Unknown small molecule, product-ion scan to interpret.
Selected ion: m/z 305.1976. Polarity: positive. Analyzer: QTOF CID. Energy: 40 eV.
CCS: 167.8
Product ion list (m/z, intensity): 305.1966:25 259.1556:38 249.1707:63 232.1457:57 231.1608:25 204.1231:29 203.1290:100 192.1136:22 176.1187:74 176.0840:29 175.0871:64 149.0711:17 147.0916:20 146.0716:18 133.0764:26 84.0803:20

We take [M+H]+, so the intact neutral weighs 305.1976 - 1.0073 = 304.1903 Da.
Of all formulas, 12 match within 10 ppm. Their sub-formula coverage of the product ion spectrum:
C16H24N4O2 +1.3 ppm, 92%
C11H25ClN8 +4.1 ppm, 33%
C9H21FN10O +6.4 ppm, 64%
Flag: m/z 176.0840 has no C9H21FN10O-derived formula; C16H24N4O2 gives C9H10N3O+.
Assigned: C16H24N4O2; ppm error +1.3; rings + double bonds 7.
Fragment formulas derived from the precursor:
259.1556 C14H19N4O+, loss of C2H6O
249.1707 C13H21N4O+, loss of C3H4O
232.1457 C13H18N3O+, loss of C3H7NO
231.1608 C13H19N4+, loss of C3H6O2 (methyl acetate or propionic acid)
203.1290 C11H15N4+, loss of C5H10O2
176.1187 C10H14N3+, loss of C6H11NO2
176.0840 C9H10N3O+, loss of C7H15NO
175.0871 C10H11N2O+, loss of C6H14N2O
133.0764 C8H9N2+, loss of C8H16N2O2
Substructures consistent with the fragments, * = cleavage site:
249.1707 *N1CCCN(c2ccnc(C(=O)NCC)c2)CC1
232.1457 *c1cc(N2CCCN(C(=O)CC)CC2)ccn1
176.1187 *c1cc(N2CCCN(*)CC2)ccn1
The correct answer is N-ethyl-4-(4-propanoyl-1,4-diazepan-1-yl)pyridine-2-carboxamide, C16H24N4O2, SMILES CCNC(=O)c1cc(N2CCCN(C(=O)CC)CC2)ccn1.
